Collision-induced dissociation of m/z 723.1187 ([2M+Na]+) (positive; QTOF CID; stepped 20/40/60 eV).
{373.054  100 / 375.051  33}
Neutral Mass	350.0645
Formula	C14H14ClF3N2O3
Rdbe	7
